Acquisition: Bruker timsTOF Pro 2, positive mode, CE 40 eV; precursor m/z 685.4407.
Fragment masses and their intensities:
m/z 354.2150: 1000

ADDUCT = [2M+Na]+
FORMULA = C19H29N3O2
FRAGMENTS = 354.2150 C19H29N3NaO2+
